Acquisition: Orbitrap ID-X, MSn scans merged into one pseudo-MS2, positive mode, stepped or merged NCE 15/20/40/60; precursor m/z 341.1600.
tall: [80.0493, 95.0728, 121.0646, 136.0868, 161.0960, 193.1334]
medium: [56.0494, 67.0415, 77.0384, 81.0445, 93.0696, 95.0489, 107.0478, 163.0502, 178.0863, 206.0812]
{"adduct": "[M+H]+", "candidate_formulas": "C12H21N8O2P (+0.6 ppm), C13H20F4N4O2 (+1.4 ppm), C13H29ClN4S2 (+1.5 ppm), C18H20N4O3 (-2.4 ppm), C11H20N10OS (-4.4 ppm); 27 CHNOPSFCl formulas within 5 ppm", "formula": "C18H20N4O3", "fragments": "136.0868 C7H10N3+, 121.0646 C8H9O+, 80.0493 C5H6N+", "smiles": "c1(CNC(=O)C(C)Oc2ccccc2)nc(-c2cccn2CC)no1"}
